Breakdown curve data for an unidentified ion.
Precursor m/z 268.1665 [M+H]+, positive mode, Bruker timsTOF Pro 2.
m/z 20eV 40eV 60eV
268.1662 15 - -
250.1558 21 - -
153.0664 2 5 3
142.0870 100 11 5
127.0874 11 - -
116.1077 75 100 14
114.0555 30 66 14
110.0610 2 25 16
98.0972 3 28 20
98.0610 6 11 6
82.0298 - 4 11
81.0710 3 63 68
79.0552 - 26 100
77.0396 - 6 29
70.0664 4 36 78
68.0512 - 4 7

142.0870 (C7H12NO2+) is most intense at low collision energy but is overtaken by 79.0552 (C6H7+) at high collision energy.
{"fragments": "250.1558 C13H20N3O2+, 142.0870 C7H12NO2+, 127.0874 C6H11N2O+, 116.1077 C6H14NO+, 114.0555 C5H8NO2+, 110.0610 C6H8NO+, 98.0972 C6H12N+, 98.0610 C5H8NO+", "formula": "C13H21N3O3", "smiles": "Cc1cc(CCNC(=O)N2CCCC2CCO)on1"}
